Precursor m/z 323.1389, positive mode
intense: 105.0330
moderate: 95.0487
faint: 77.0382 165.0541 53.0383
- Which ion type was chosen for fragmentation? [M+H]+
- Mass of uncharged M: 322.1317
- Formula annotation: C19H18N2O3
- Can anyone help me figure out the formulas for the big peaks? 105.0330 C7H5O+; 95.0487 C6H7O+
- What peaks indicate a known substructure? 105.0330 = benzoyl; 77.0382 = phenyl
- Annotated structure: COc1cc2c(cc1OC)C(C#N)N(C(=O)c1ccccc1)CC2
- Which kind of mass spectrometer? Orbitrap ID-X
- Collision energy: NCE 60%
